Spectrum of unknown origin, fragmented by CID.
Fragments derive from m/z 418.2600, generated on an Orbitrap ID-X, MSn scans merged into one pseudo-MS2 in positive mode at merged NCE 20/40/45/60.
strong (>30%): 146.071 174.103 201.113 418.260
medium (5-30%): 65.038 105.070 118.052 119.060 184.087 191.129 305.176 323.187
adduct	[M+H]+
neutral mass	417.2529
precursor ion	C25H32N5O+
fragments	201.113 C11H13N4+, 174.103 C10H12N3+, 146.071 C8H8N3+
formula	C25H31N5O
rdbe	13
class	Piperidines
groups	amide; benzene ring; pyridine; piperidine
smiles	O=C(CCc1ccccc1)N1CCCC2(C1)Nc1cccnc1N=C2NC1CCCC1
